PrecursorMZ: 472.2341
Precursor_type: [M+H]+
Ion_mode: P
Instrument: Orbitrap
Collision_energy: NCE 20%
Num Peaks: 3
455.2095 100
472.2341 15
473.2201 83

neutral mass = 471.2270
formula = C27H29N5O3
fragments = 455.2095 C27H27N4O3+
rdbe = 16
class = Diphenylethers
smiles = C=CC(=O)N1CCC(C2CCNc3c(C(N)=O)c(-c4ccc(Oc5ccccc5)cc4)nn32)CC1
name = Zanubrutinib
